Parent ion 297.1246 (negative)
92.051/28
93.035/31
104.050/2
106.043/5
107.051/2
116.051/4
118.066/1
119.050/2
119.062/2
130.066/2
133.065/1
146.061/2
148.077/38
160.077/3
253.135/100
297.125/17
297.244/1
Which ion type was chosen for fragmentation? [M-H]-
What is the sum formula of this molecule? C17H18N2O3
Annotate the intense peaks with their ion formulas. 253.135 C16H17N2O-; 148.077 C9H10NO-; 93.035 C6H5O-
What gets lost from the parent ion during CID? CO2 (carbon dioxide) to 253.135
Any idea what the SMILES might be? c1ncccc1CCN1CCOc2c(cccc2C(=O)O)C1
Instrument: Bruker timsTOF Pro 2
Which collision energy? 20/40/60 eV combined
Collision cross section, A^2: 178.4
